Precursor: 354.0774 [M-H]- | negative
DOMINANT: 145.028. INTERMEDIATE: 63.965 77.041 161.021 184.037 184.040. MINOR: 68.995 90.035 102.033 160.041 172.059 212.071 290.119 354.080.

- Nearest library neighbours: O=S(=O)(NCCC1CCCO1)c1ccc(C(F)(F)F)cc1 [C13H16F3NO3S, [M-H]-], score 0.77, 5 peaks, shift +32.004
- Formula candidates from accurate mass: C17H16F3NO2S (-2.0 ppm), C15H15F6NS (+4.9 ppm), C20H12F3NO2 (+7.5 ppm); 112 CHNOPSFCl formulas within 10 ppm
- Proposed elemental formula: C17H16F3NO2S
- Formula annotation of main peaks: 145.028 C7H4F3-
- Structure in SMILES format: O=S(=O)(NC(c1ccccc1)C1CC1)c1ccccc1C(F)(F)F
- MS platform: Bruker timsTOF Pro 2
- Energy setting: 40 eV
- CCS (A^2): 170.9
